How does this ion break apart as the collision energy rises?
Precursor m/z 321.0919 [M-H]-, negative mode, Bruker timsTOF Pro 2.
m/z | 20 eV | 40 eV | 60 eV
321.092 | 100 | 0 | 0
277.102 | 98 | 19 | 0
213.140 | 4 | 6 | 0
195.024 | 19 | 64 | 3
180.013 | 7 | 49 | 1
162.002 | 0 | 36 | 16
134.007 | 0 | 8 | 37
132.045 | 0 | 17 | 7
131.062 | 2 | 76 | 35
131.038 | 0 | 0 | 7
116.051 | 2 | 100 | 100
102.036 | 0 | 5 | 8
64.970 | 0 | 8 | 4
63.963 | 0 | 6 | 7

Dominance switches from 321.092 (C15H17N2O4S-) to 116.051 (C8H6N-) across the collision energy range.
Main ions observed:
277.102 C14H17N2O2S-, 195.024 C8H7N2O2S-, 180.013 C8H6NO2S-, 162.002 C8H4NOS-, 134.007 C7H4NS-, 116.051 C8H6N-
Formula:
C15H18N2O4S
In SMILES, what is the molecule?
Cc1ccc(C#N)cc1S(=O)(=O)N1CCCC1CCC(=O)O
Proper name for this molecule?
3-[1-(5-cyano-2-methylbenzenesulfonyl)pyrrolidin-2-yl]propanoic acid
